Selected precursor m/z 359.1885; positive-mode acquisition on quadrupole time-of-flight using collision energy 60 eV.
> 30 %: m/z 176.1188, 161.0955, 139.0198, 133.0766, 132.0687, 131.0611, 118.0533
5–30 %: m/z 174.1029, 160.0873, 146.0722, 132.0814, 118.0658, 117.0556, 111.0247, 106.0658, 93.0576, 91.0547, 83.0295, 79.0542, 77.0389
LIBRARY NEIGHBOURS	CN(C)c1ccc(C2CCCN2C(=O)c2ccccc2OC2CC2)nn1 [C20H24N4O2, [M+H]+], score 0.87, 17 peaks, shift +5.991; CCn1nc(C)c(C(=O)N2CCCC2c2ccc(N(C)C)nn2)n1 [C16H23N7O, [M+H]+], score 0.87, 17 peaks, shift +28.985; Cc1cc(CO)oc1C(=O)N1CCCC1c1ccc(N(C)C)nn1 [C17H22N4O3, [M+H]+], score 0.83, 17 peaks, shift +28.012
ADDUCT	[M+H]+
FORMULA	C19H23FN4O2
SMILES	CCOc1c(F)cccc1C(=O)N1CCCC1c1ccc(N(C)C)nn1
